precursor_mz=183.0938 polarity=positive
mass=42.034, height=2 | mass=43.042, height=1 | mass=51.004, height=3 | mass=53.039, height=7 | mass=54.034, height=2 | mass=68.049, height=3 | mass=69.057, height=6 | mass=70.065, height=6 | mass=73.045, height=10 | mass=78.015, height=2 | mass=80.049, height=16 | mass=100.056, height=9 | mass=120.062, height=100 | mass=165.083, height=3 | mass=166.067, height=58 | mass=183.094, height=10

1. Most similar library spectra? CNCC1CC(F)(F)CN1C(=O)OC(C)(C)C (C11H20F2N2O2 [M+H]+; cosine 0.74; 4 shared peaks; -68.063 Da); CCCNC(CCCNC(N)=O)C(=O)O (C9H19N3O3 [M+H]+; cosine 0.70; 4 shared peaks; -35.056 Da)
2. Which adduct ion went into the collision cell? [M+H]+
3. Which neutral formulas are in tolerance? C6H12F2N2O2 (-0.9 ppm), C11H15Cl (+1.6 ppm), C7H16FO2P (-3.7 ppm), C8H16ClFO (-4.7 ppm)
4. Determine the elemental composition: C6H12F2N2O2
5. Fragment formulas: 166.067 C6H10F2NO2+; 120.062 C5H8F2N+; 100.056 C5H7FN+; 70.065 C4H8N+; 69.057 C4H7N+
6. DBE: 1
7. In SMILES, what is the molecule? C(=O)(O)C(N)(CCCN)C(F)F
8. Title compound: Eflornithine
9. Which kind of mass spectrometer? Orbitrap ID-X, MSn scans merged into one pseudo-MS2
10. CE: merged NCE 15/20/40/60
